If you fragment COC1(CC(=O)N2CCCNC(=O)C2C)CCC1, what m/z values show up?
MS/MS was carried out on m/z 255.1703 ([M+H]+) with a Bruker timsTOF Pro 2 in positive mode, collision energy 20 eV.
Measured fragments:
large, over 30%:
95.0497 [C6H7O+]	129.1027 [C6H13N2O+]	195.1497 [C11H19N2O+]	223.1449 [C12H19N2O2+]
medium, 5 to 30%:
101.1076 [C5H13N2+]	127.0870 [C6H11N2O+]	152.1073 [C9H14NO+]
small, up to 5%:
255.1712 [C13H23N2O3+]
